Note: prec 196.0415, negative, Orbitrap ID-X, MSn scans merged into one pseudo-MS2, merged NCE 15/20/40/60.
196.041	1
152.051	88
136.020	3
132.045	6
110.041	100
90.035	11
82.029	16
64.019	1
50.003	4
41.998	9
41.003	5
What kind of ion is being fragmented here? [M-H]-. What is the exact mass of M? 197.0488. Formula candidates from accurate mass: C9H8FNO3 (-0.2 ppm), C6H13Cl2N3 (+0.6 ppm), C7H10F3NS (+0.9 ppm), C5H7N7S (+2.1 ppm); 5 CHNOPSFCl formulas within 5 ppm. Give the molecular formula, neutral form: C9H8FNO3. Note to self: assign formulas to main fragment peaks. 152.051 C8H7FNO-; 132.045 C8H6NO-; 110.041 C6H5FN-; 90.035 C6H4N-; 41.998 CNO-. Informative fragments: 41.998 = cyanate. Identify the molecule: 5-acetamido-2-fluorobenzoic acid. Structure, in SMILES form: c1(C(=O)O)cc(NC(C)=O)ccc1F.
